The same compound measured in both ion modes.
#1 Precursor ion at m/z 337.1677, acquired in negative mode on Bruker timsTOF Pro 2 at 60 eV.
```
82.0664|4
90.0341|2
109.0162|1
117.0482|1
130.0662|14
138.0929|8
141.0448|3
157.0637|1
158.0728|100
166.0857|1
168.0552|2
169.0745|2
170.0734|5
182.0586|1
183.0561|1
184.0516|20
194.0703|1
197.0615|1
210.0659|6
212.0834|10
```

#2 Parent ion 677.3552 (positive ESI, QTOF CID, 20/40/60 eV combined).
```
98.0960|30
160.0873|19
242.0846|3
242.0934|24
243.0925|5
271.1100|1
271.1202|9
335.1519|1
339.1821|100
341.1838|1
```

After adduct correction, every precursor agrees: 338.1750 from 337.1677 as [M-H]-; 338.1740 from 677.3552 as [2M+H]+.
1. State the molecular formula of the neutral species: C19H22N4O2
2. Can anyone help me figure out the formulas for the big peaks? from the [M-H]- precursor, 212.0834 C12H10N3O-, 184.0516 C10H6N3O-, 158.0728 C9H8N3-, 138.0929 C8H12NO-, 130.0662 C9H8N-
3. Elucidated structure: O=C(Nc1cccc(-c2ccn[nH]2)c1)C1CC(=O)N(C2CCCC2)C1
